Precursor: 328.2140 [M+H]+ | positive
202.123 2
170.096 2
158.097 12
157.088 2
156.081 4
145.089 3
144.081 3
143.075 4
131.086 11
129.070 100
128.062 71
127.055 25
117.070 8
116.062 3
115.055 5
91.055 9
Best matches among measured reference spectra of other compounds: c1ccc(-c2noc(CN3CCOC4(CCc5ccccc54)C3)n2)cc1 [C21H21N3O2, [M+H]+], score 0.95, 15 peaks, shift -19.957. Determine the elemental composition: C18H25N5O. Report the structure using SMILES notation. c12ccccc1C1(CC2)CN(Cc2nnnn2C(C)(C)C)CCO1. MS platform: Bruker timsTOF Pro 2. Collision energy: 60 eV. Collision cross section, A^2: 184.1.
